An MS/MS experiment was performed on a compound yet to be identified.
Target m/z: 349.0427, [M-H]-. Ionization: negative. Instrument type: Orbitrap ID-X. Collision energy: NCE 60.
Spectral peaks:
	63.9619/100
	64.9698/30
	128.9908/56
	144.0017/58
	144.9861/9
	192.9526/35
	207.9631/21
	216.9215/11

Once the [M-H]- adduct is accounted for, M = 349.0427 + 1.0073 = 350.0500 Da.
The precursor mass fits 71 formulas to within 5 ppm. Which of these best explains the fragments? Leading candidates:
C10H18F3N2O2PS2 +0.1 ppm, 90%
C12H16FN2O5PS -0.5 ppm, 97%
C13H16ClFN2O4S -1.0 ppm, 97%
C8H17Cl2FN6O2S +1.4 ppm, 97%
Fragment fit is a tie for C13H16ClFN2O4S and C12H16FN2O5PS. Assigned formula C13H16ClFN2O4S (-1.0 ppm, RDBE 6).
Product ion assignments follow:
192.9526 C6H3ClFO2S-, loss of C7H12N2O2
128.9908 C6H3ClF-, loss of C7H12N2O4S
64.9698 HO2S-, loss of C13H14ClFN2O2
63.9619 O2S-, loss of C13H15ClFN2O2
What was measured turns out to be O=C(O)CN1CCC(NS(=O)(=O)c2cc(F)cc(Cl)c2)CC1, i.e. C13H16ClFN2O4S.
